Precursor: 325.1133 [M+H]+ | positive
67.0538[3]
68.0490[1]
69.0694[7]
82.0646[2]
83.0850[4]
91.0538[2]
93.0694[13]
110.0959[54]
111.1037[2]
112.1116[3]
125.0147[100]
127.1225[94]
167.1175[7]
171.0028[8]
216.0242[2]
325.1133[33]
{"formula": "C16H21ClN2OS", "rdbe": "7", "smiles": "O=C(CSCc1ccccc1Cl)NN=C1CCCCCC1", "instrument": "Orbitrap ID-X", "collision_energy": "NCE 30"}
